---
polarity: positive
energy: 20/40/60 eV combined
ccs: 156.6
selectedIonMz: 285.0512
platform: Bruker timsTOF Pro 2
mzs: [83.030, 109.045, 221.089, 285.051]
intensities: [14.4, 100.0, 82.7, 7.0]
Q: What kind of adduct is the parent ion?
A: [M+H]+
Q: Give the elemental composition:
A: C12H10F2N2O2S
Q: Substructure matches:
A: aniline nitrogen; sulfonamide; benzene ring; pyridine; aryl fluoride
Q: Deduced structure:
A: O=S(=O)(Cc1cccc(F)c1)Nc1ccncc1F
Q: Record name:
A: 1-(3-fluorophenyl)-N-(3-fluoropyridin-4-yl)methanesulfonamide
